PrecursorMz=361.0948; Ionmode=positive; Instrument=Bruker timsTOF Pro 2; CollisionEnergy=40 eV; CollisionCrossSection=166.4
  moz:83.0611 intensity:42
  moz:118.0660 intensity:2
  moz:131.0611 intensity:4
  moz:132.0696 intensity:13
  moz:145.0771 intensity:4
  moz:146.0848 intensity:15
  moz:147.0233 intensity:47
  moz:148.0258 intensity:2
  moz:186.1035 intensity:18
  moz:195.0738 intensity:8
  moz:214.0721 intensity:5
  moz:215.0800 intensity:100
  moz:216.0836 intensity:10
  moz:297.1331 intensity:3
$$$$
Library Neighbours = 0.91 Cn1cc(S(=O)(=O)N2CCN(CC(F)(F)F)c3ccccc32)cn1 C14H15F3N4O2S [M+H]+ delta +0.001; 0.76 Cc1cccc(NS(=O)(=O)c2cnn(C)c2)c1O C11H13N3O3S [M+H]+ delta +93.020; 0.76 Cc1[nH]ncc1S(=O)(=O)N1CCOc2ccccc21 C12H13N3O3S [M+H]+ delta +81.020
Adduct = [M+H]+
Formula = C14H15F3N4O2S
Fragments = 215.0800 C10H10F3N2+, 83.0611 C4H7N2+
Rdbe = 8
Name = 1-[(1-methyl-1H-imidazol-4-yl)sulfonyl]-4-(2,2,2-trifluoroethyl)-1,2,3,4-tetrahydroquinoxaline
Smiles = Cn1cnc(S(=O)(=O)N2CCN(CC(F)(F)F)c3ccccc32)c1
